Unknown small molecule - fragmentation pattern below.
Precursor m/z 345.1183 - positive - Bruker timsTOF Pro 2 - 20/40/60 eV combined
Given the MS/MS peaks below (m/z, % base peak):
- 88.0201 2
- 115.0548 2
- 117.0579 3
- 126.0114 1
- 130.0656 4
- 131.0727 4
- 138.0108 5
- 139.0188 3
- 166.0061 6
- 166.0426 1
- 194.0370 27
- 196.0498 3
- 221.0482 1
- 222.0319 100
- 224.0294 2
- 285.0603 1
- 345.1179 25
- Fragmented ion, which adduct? [M+H]+
- Mass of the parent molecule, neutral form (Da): 344.1103
- What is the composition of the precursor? C16H20ClF2N2O2+
- Annotate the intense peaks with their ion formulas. 222.0319 C11H9ClNO2+; 194.0370 C10H9ClNO+; 138.0108 C7H5ClN+; 131.0727 C9H9N+; 130.0656 C9H8N+
- Which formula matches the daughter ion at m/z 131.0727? C9H9N+
- Which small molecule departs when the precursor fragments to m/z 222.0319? C5H11F2N
- Formula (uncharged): C16H19ClF2N2O2
- double_bond_equivalents: 7
- Does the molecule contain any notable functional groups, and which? amide; lactam; benzene ring; aryl chloride
- Structure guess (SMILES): CCCN(CC(F)F)C(=O)c1cc(N2CCCC2=O)ccc1Cl
